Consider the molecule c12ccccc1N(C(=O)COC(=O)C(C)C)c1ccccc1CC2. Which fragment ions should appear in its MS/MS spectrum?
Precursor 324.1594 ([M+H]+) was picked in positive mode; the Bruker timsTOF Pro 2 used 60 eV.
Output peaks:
[91.0546, 12] [C7H7+]
[167.0746, 10] [C12H9N+]
[180.0816, 43] [C13H10N+]
[192.0822, 40] [C14H10N+]
[193.0893, 100] [C14H11N+]
[204.0812, 10] [C15H10N+]
[206.0976, 36] [C15H12N+]
[207.1042, 23] [C15H13N+]
[208.1130, 34] [C15H14N+]
[217.0891, 10] [C16H11N+]
[218.0961, 9] [C16H12N+]
[220.0763, 15] [C15H10NO+]
